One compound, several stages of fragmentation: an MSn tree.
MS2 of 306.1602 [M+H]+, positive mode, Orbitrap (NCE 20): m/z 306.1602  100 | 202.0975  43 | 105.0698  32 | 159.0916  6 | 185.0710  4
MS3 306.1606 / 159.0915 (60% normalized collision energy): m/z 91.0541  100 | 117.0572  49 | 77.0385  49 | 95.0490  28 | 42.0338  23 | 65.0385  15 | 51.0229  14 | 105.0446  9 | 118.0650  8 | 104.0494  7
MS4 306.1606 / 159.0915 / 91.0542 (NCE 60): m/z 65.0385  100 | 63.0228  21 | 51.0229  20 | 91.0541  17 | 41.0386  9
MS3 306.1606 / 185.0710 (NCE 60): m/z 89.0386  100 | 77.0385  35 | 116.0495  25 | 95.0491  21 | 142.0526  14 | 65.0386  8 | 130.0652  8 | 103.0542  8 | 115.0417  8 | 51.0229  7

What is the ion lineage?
C19H20N3O+, minus C9H9NO gives C10H11N2+, minus C3H4N2 gives C7H7+
C19H20N3O+, minus C8H11N gives C11H9N2O+
FORMULA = C19H19N3O
SMILES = Cc1cc(C(=O)NC(C)c2ccccc2)n(-c2ccccc2)n1
